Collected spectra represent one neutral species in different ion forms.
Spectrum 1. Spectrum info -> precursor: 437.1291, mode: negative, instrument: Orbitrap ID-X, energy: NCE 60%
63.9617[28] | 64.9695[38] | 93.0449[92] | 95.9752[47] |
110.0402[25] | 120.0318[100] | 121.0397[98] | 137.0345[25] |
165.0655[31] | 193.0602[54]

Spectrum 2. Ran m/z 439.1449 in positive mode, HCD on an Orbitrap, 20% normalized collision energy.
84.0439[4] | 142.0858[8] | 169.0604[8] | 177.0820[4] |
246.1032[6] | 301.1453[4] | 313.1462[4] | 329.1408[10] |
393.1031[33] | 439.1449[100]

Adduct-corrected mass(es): 438.1364 from 437.1291 as [M-H]-, 438.1376 from 439.1449 as [M+H]+.
Question: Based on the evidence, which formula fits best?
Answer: C19H23FN4O5S
Question: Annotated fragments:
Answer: from the [M-H]- precursor, 193.0602 C9H9N2O3-; 121.0397 C6H5N2O-; 120.0318 C6H4N2O-; 93.0449 C5H5N2-; 64.9695 HO2S-
Question: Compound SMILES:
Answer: CCOC(=O)C1=CN(CC(=O)N2CCN(c3ccc(F)cc3)CC2)S(=O)(=O)N=C1C
